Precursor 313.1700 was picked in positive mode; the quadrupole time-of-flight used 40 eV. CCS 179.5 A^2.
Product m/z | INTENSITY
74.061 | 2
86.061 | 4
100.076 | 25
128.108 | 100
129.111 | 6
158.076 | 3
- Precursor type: [M+H]+
- What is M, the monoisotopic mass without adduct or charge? 312.1620
- What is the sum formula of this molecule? C14H24N4O2S
- PRECURSOR_FORMULA: C14H25N4O2S+
- For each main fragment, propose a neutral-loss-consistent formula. 128.108 C7H14NO+, 100.076 C5H10NO+, 86.061 C4H8NO+
- SMILES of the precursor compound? CCCCc1nnc(NC(=O)CN2CCOCC2CC)s1
- What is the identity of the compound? N-(5-butyl-1,3,4-thiadiazol-2-yl)-2-(3-ethylmorpholin-4-yl)acetamide
